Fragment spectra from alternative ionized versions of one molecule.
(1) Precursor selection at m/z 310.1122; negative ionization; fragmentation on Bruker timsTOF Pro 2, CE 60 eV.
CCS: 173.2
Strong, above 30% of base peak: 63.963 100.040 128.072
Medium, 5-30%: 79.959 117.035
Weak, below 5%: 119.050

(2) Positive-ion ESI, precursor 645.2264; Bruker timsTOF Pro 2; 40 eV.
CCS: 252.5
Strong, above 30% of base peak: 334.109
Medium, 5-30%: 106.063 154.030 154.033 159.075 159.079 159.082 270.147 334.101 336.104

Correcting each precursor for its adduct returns 311.1195 from 310.1122 as [M-H]-, 311.1186 from 645.2264 as [2M+Na]+.
Formula: C15H21NO4S
Fragments: from the [2M+Na]+ precursor, 334.109 C15H21NNaO4S+, 154.030 C5H9NNaOS+, 106.063 C5H9NNa+
Smiles: CCc1ccc(CS(=O)(=O)N(CC(=O)O)C2CCC2)cc1
